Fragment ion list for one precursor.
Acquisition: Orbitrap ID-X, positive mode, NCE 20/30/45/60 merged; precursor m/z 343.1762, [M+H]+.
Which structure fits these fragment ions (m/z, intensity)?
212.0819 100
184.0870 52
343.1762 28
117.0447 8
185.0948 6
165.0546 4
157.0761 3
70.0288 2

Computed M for [M+H]+: 343.1762 - 1.0073 = 342.1689
How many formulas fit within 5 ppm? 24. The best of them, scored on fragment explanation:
C18H22N4O3 -0.8 ppm, 100%
C9H24FN8O3P -1.1 ppm, 90%
C10H26N6O5S +1.1 ppm, 92%
C10H24ClFN8O2 -1.6 ppm, 61%
C11H19FN10O2 +3.7 ppm, 68%
Highest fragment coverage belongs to C18H22N4O3, which deviates by -0.8 ppm and has RDBE 10.
Fragment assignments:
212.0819 C12H10N3O+, loss of C6H13NO2
185.0948 C11H11N3+, loss of C7H12NO3
184.0870 C11H10N3+, loss of C7H13NO3
Cleaved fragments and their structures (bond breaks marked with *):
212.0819 *C(=O)c1ccc(-c2n[nH]c(C3CC3)n2)cc1
185.0948 *c1ccc(-c2n[nH]c(C3CC3)n2)cc1
184.0870 *c1ccc(-c2n[nH]c(C3CC3)n2)cc1
We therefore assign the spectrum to O=C(c1ccc(-c2n[nH]c(C3CC3)n2)cc1)N1CCOCC1CCO, a compound of formula C18H22N4O3.
Because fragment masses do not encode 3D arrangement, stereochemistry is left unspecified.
